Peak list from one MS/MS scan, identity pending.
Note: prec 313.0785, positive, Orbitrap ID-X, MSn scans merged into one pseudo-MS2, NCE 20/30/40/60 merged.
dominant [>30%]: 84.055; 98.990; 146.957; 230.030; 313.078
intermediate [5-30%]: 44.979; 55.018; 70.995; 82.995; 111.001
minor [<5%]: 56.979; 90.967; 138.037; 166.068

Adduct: [M+H]+
Neutral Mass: 312.0715
Fragments: 230.030 C9H12NO2S2+, 146.957 C4H3O2S2+, 84.055 C3H6N3+, 82.995 C4H3S+
Formula: C12H16N4O2S2
Smiles: Cn1cnnc1C1CCCCN1S(=O)(=O)c1cccs1
Name: 2-(4-METHYL-4H-1,2,4-TRIAZOL-3-YL)-1-(THIOPHENE-2-SULFONYL)PIPERIDINE
